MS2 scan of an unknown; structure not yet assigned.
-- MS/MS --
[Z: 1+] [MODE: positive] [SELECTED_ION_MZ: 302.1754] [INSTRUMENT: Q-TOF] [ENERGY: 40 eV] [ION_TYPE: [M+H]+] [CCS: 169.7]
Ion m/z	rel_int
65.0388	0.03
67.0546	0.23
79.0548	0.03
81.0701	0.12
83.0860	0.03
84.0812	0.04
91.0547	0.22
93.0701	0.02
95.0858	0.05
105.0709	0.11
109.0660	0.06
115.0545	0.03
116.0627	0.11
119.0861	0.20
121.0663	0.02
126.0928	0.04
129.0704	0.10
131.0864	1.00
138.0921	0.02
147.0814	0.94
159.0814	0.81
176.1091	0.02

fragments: 159.0814 C11H11O+, 147.0814 C10H11O+, 131.0864 C10H11+, 91.0547 C7H7+, 67.0546 C5H7+
diagnostic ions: 91.0547 = benzyl/tropylium
formula: C18H23NO3
rdbe: 8
groups: carboxylic acid; amide; benzene ring
smiles: Cc1cccc(CC(CNC(=O)CC2C=CCC2)C(=O)O)c1
